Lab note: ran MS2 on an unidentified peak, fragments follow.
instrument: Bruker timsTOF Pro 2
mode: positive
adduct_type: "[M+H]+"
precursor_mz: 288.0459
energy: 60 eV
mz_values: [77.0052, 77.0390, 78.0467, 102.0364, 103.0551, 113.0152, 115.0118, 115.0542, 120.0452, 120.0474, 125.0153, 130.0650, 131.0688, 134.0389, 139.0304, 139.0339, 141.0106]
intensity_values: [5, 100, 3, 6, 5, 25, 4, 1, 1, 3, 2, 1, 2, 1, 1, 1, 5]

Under [M+H]+, neutral M equals 288.0459 - 1.0073 = 287.0386 Da.
Elemental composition C12H14ClNO3S (+1.2 ppm, RDBE 6), picked from 46 formulas within 10 ppm.
Taking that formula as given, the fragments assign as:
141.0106 C7H6ClO+, loss of C5H9NO2S
113.0152 C6H6Cl+, loss of C6H9NO3S
102.0364 C4H8NS+, loss of C8H7ClO3
77.0390 C6H5+, loss of C6H10ClNO3S; phenyl
77.0052 C2H5OS+, loss of C10H10ClNO2
Structure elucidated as O=C(O)C(c1cccc(Cl)c1)N1CCS(=O)CC1; its formula is C12H14ClNO3S.
Caveat: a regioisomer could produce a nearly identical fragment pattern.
